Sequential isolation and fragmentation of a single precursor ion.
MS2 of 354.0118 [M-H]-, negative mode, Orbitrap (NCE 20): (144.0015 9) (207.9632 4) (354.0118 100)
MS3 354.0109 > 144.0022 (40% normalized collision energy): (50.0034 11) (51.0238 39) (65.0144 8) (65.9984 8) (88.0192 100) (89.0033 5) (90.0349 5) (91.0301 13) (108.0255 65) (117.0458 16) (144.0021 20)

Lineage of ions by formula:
C14H10ClFN3O3S- -(C8H6N2O3S)-> C6H4ClFN-
{"formula": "C14H11ClFN3O3S", "name": "N-(3-CHLORO-4-FLUOROPHENYL)-2-METHYL-5-(1H-PYRAZOL-5-YL)FURAN-3-SULFONAMIDE", "smiles": "Cc1oc(-c2ccn[nH]2)cc1S(=O)(=O)Nc1ccc(F)c(Cl)c1"}
